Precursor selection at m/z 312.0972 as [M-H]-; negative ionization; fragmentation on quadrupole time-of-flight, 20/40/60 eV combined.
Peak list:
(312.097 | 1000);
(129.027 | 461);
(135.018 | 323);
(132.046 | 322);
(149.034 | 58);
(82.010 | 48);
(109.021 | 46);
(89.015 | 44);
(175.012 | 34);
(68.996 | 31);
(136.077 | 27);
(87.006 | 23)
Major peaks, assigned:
149.034 C5H4F3N2-; 135.018 C4H2F3N2-; 132.046 C8H6NO-; 129.027 C5H3F2N2-; 109.021 C5H2FN2-
Label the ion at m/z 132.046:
C8H6NO-
Going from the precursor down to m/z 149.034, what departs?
C9H9NO2
Top-ranked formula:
C14H14F3N3O2
Index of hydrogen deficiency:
8
Name:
N-[4-(2-hydroxyethyl)phenyl]-2-[3-(trifluoromethyl)-1H-pyrazol-1-yl]acetamide
Which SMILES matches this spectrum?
N(C(=O)Cn1ccc(C(F)(F)F)n1)c1ccc(CCO)cc1
